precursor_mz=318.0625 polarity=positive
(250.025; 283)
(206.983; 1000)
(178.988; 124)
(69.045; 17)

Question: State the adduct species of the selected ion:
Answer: [M+H]+
Question: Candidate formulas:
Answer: C13H11ClF3N3O (+3.0 ppm), C16H7F4N3 (-7.5 ppm), C9H16FNO8S (-9.0 ppm); 66 CHNOPSFCl formulas within 10 ppm
Question: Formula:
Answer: C13H11ClF3N3O
Question: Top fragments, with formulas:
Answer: 250.025 C10H8ClF3NO+; 206.983 C8H3ClF3O+; 178.988 C7H3ClF3+
Question: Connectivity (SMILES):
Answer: O=C(NCCn1ccnc1)c1cc(Cl)cc(C(F)(F)F)c1
Question: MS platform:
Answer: Bruker timsTOF Pro 2
Question: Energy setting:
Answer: 40 eV
Question: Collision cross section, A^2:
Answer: 174.2
